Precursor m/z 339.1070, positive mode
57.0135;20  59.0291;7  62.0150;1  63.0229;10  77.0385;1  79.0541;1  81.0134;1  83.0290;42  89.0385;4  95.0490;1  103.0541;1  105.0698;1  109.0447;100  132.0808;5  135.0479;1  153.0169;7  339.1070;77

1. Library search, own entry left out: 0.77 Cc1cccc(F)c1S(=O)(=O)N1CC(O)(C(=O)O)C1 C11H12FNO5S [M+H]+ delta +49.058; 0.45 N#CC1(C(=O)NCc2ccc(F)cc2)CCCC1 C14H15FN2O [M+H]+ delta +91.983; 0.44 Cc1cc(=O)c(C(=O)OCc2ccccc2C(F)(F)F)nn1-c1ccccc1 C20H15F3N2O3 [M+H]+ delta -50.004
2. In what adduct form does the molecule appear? [M+H]+
3. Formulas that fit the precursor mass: C16H17F2N2O2P (+0.5 ppm), C11H23N4O2PS2 (-0.8 ppm), C18H15FN4S (-1.2 ppm), C12H23ClN4OS2 (-1.4 ppm), C13H10N10O2 (+2.7 ppm); 42 CHNOPSFCl formulas within 5 ppm
4. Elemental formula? C18H15FN4S
5. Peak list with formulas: 109.0447 C7H6F+; 89.0385 C7H5+
6. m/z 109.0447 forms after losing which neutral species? C11H10N4S
7. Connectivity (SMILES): Cc1cc(C)cc(-c2nnc3sc(Cc4ccc(F)cc4)nn23)c1
8. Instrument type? Orbitrap ID-X, MSn scans merged into one pseudo-MS2
9. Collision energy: NCE 20/40/45/60 merged
